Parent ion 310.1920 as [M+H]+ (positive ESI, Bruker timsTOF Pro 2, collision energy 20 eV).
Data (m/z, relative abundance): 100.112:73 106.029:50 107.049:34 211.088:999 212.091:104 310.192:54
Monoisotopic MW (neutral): 309.1841. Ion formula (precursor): C19H24N3O+. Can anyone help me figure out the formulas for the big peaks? 211.088 C13H11N2O+, 106.029 C6H4NO+, 100.112 C6H14N+. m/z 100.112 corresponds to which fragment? C6H14N+. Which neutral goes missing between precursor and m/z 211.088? C6H13N. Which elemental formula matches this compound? C19H23N3O. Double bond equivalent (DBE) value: 10. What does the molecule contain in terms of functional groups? amide, tertiary amine, benzene ring, pyridine, piperidine. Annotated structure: CC1CCCCN1Cc1ccc(NC(=O)c2cccnc2)cc1.
